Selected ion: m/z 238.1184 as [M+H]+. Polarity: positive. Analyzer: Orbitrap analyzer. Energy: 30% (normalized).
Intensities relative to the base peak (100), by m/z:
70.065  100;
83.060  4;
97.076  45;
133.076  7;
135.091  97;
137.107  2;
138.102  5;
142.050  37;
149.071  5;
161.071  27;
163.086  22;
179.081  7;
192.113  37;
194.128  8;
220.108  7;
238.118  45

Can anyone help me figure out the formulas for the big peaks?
192.113 C10H14N3O+; 142.050 C6H8NO3+; 135.091 C8H11N2+; 97.076 C5H9N2+; 70.065 C4H8N+
What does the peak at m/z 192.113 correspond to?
C10H14N3O+
Characteristic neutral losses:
CH2O2 (formic acid (or H2O + CO)) to 192.113
Characteristic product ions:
70.065 = pyrrolinium (proline/pyrrolidine immonium)
Suggest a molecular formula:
C11H15N3O3
How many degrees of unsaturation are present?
6
Predicted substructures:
carboxylic acid; lactam; pyrazole
Please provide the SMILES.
Cc1c(C2C(C(=O)O)CC(=O)N2C)cnn1C
